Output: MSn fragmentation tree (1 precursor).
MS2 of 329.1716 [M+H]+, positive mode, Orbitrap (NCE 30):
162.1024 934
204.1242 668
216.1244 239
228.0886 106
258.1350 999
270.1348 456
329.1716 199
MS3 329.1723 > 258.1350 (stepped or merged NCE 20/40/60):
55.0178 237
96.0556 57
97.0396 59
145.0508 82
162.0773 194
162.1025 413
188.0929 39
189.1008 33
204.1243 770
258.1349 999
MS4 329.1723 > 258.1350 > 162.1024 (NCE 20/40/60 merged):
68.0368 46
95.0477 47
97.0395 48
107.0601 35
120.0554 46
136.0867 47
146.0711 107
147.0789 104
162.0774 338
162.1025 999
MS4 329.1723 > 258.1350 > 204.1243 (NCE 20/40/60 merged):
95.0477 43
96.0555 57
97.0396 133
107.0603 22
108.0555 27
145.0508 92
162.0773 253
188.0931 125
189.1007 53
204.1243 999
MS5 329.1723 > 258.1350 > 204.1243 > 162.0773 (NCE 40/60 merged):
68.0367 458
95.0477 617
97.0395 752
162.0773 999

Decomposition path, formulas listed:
C16H21N6O2+ -(C3H5NO)-> C13H16N5O+ -(C4H4N2O)-> C9H12N3+
C16H21N6O2+ -(C3H5NO)-> C13H16N5O+ -(C3H2O)-> C10H14N5+ -(C3H6)-> C7H8N5+
1. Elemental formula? C16H20N6O2
2. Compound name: 1-acetyl-N-[3-(propan-2-yl)-1-(pyrimidin-2-yl)-1H-pyrazol-5-yl]azetidine-3-carboxamide
3. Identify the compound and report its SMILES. CC(=O)N1CC(C(=O)Nc2cc(C(C)C)nn2-c2ncccn2)C1
